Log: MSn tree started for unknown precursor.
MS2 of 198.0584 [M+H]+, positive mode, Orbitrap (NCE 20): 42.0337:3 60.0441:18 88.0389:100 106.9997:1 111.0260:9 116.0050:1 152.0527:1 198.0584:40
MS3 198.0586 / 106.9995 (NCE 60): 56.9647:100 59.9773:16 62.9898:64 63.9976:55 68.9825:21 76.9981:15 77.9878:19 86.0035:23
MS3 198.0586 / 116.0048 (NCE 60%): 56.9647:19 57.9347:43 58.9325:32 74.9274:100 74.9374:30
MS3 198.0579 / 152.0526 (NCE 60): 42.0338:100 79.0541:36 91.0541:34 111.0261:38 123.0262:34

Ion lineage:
C9H12NO2S+, minus CH2O2 gives C8H10NS+
Formula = C9H11NO2S
Smiles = O=C(O)CN1CCc2sccc2C1
